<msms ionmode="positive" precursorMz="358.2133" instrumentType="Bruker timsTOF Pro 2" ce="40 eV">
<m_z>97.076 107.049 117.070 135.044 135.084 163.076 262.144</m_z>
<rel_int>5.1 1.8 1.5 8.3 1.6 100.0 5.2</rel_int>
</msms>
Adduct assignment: [M+H]+. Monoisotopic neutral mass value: 357.2052. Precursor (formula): C20H28N3O3+. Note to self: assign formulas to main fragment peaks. 262.144 C15H20NO3+; 163.076 C10H11O2+; 135.044 C8H7O2+; 97.076 C5H9N2+. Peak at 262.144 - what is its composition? C15H20NO3+. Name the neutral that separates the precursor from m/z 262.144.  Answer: C5H8N2. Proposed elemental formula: C20H27N3O3. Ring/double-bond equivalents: 9. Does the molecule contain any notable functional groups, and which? methoxy; tertiary amine; benzene ring; pyrrolidine; imidazole. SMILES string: C(c1cccc2c1OCCCO2)N1CC(OC)CC1c1nc(C)c(C)[nH]1.
